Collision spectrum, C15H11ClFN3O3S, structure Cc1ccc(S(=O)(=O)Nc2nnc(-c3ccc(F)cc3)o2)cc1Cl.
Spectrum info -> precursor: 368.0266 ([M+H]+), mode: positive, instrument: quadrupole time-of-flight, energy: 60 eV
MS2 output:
large: 89.039 [C7H5+]; 125.016 [C7H6Cl+]
medium: 95.030 [C6H4F+]; 99.000; 109.033; 123.025; 136.043
small: 75.023 [C6H3+]
CCS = 183.5
